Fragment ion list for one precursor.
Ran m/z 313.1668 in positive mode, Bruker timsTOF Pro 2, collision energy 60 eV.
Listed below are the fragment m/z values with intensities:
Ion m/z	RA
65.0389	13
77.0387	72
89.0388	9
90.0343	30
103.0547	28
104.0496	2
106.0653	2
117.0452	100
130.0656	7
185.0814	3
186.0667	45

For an [M+H]+ ion, the uncharged species has mass 313.1668 - 1.0073 = 312.1595 Da.
formula_candidates=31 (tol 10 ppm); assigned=C17H20N4O2; error=+2.9 ppm; rdbe=10
Fragment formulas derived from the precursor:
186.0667 C10H8N3O+, loss of C7H13NO
90.0343 C6H4N+, loss of C11H17N3O2
77.0387 C6H5+, loss of C11H16N4O2; phenyl
65.0389 C5H5+, loss of C12H16N4O2
Q: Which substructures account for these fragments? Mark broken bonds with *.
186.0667 *C(=O)c1nn(-c2ccccc2)nc1C
77.0387 *c1ccccc1
65.0389 *C1CCCC1*
It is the C17H20N4O2 compound drawn as Cc1nn(-c2ccccc2)nc1C(=O)N1CCOC2CCCC21.
